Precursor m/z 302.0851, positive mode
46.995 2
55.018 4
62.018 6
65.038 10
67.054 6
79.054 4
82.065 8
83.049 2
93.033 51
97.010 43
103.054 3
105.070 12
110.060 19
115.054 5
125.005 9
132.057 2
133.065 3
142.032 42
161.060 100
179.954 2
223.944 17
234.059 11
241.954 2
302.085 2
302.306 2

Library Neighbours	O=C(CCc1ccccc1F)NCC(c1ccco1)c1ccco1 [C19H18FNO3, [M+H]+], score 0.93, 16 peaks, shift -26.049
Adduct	[M+H]+
Candidate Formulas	C8H17ClFN5O2S (+0.9 ppm), C16H15NO3S (+1.9 ppm), C11H16ClN5OS (+4.7 ppm); 19 CHNOPSFCl formulas within 5 ppm
Formula	C16H15NO3S
Fragments	161.060 C10H9O2+, 97.010 C5H5S+, 93.033 C6H5O+
Groups	amide; furan; thiophene
Smiles	O=C(Cc1ccsc1)NCC(c1ccco1)c1ccco1
Instrument	Orbitrap ID-X
Collision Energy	merged NCE 15/20/60
